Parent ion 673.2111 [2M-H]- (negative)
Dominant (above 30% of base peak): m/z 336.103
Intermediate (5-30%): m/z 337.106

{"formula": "C15H19N3O4S", "rdbe": "8", "instrument": "Bruker timsTOF Pro 2", "collision_energy": "20 eV", "ccs": "250.3"}
